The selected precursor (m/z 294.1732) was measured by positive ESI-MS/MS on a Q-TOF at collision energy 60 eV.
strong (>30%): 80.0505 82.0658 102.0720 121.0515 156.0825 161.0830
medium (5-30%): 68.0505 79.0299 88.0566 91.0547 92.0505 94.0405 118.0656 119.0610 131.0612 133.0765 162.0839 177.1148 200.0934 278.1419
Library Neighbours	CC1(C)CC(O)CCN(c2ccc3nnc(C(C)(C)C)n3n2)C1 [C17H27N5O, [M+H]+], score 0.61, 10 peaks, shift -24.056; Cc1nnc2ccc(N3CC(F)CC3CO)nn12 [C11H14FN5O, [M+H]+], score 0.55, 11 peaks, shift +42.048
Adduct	[M+H]+
Formula	C14H20FN5O
Name	[(2S,4S)-1-{3-tert-butyl-[1,2,4]triazolo[4,3-b]pyridazin-6-yl}-4-fluoropyrrolidin-2-yl]methanol
Smiles	FC1CC(CO)N(c2ccc3nnc(C(C)(C)C)n3n2)C1
